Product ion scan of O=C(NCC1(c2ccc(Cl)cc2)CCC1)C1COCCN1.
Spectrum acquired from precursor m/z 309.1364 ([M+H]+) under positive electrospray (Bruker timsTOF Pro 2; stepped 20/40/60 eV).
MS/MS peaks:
(86.0609 : 1000) C4H8NO+
(125.0158 : 357) C7H6Cl+
(309.1371 : 336) C16H22ClN2O2+
(196.0893 : 292) C11H15ClN+
(179.0629 : 137) C11H12Cl+
CCS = 167.5
